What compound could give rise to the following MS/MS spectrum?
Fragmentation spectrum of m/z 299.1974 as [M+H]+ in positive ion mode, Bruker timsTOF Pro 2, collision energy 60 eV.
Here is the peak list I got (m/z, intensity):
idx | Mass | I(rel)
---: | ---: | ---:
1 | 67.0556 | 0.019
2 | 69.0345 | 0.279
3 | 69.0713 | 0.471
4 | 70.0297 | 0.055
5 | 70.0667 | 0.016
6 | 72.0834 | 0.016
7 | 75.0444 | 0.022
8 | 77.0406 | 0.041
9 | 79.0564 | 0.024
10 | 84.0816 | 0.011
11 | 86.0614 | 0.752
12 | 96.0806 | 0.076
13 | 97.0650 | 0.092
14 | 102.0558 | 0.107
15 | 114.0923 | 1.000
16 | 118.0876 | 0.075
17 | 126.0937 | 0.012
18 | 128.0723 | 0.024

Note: [M+H]+ assumed; M = 299.1974 - 1.0073 = 298.1901 Da.
How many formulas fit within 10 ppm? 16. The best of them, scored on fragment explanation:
C15H26N2O4 +2.9 ppm, 99%
C13H23FN6O -5.4 ppm, 99%
C9H27N6O3P +6.4 ppm, 82%
Candidate C15H26N2O4 preferred (+2.9 ppm, RDBE 4); candidates such as C13H23FN6O achieve the same coverage only with more heteroatom kinds.
Annotated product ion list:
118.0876 C5H12NO2+, loss of C10H15NO2
114.0923 C6H12NO+, loss of C9H15NO3
102.0558 C4H8NO2+, loss of C11H19NO2
97.0650 C6H9O+, loss of C9H18N2O3
96.0806 C6H10N+, loss of C9H17NO4
86.0614 C4H8NO+, loss of C11H19NO3
70.0297 C3H4NO+, loss of C12H23NO3
69.0713 C5H9+, loss of C10H18N2O4
69.0345 C4H5O+, loss of C11H22N2O3
Candidate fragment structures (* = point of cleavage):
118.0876 *NC(C)CC(=O)OC
114.0923 *NC(=O)C1CCCC1
97.0650 *C(=O)C1CCCC1
69.0713 *C1CCCC1
Everything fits methyl 3-[3-(cyclopentylformamido)butanamido]butanoate, C15H26N2O4, SMILES COC(=O)CC(C)NC(=O)CC(C)NC(=O)C1CCCC1.
